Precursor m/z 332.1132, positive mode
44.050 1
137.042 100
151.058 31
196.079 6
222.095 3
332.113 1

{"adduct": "[M+H-H2O]+", "candidate_formulas": "C18H23NO2S2 (-1.5 ppm), C12H26Cl2FN3OS (+2.1 ppm), C11H20F4N3O3P (-3.9 ppm); 39 CHNOPSFCl formulas within 5 ppm", "formula": "C18H23NO2S2", "fragments": "196.079 C10H14NOS+; 151.058 C9H11S+; 137.042 C8H9S+", "rdbe": "8", "smiles": "c1(CCNC(=O)C2(c3cccs3)CCCC2)ccc(C(C)O)s1", "instrument": "Orbitrap ID-X", "collision_energy": "NCE 20%"}
